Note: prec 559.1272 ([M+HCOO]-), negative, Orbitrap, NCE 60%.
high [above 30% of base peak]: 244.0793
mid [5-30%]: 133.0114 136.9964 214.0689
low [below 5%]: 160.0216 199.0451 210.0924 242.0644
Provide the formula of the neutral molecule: C25H21F3N4O3S. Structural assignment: O=C(NCC1(c2nc(-c3ccccc3)cs2)CCOCC1)c1cccc(-c2noc(C(F)(F)F)n2)c1.
